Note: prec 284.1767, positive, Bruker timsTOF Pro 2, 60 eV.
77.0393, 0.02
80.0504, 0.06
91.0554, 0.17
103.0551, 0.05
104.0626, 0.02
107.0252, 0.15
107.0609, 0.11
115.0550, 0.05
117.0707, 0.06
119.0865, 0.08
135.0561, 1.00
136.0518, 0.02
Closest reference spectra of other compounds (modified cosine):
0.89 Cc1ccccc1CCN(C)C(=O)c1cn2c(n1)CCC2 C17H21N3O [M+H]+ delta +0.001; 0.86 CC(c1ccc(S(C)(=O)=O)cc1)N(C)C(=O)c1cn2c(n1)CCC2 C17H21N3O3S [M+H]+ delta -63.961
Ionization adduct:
[M+H]+
Molecular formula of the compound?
C17H21N3O
Suggested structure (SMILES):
c1(C(=O)N(C)C(C)c2ccccc2C)cn2c(n1)CCC2
